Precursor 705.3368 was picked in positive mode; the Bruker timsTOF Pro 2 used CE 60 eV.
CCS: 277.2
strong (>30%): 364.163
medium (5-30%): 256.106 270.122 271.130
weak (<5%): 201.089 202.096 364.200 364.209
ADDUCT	[2M+Na]+
NEUTRAL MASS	341.1739
FORMULA	C19H23N3O3
SMILES	CCC(Oc1ccccc1)C(=O)Nc1ccc(N2CCOCC2)cn1
